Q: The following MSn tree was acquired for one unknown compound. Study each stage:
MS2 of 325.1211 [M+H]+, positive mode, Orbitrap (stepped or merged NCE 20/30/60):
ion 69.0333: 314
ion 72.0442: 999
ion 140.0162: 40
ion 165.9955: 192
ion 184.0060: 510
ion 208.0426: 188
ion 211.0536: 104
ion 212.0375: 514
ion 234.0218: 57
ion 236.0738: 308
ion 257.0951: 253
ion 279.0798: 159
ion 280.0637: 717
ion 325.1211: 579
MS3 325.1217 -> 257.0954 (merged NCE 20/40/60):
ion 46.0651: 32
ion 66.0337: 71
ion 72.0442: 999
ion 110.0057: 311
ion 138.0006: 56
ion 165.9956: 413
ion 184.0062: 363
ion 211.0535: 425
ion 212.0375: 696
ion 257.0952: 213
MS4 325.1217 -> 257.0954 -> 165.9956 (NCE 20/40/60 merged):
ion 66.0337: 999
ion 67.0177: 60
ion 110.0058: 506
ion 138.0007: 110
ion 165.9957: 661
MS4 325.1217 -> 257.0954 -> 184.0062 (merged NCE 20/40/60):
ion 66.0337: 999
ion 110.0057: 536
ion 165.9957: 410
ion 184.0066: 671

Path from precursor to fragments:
C15H21N2O4S+ -(C4H4O)-> C11H17N2O3S+
1. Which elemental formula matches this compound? C15H20N2O4S
2. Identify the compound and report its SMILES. CCOC(=O)c1c(NC(=O)C2CC2)sc(C(=O)N(C)C)c1C
